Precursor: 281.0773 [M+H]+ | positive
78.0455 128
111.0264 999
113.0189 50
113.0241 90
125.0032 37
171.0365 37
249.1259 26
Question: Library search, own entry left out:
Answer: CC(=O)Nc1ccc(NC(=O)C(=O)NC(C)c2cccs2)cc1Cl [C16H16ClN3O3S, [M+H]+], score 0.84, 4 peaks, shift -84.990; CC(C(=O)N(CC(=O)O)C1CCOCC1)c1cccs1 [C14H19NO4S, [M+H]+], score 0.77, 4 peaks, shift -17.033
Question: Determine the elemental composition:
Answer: C13H16N2OS2
Question: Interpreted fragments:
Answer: 111.0264 C6H7S+
Question: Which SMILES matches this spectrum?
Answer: Cc1ccsc1CNC(=O)NCc1sccc1C
Question: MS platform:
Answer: Bruker timsTOF Pro 2
Question: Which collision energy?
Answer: 40 eV
Question: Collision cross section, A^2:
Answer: 236.7
